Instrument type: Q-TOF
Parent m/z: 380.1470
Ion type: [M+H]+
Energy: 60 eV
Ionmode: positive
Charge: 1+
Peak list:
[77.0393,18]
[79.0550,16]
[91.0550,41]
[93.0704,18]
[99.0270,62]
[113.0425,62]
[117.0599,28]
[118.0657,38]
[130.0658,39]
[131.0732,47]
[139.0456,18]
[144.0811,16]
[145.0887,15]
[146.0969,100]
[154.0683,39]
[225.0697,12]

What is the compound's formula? C18H25N3O2S2. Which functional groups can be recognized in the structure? aniline nitrogen; sulfonamide; benzene ring; thiazole. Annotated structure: CN1CCCc2ccc(S(=O)(=O)NCc3nc(C(C)(C)C)cs3)cc21.
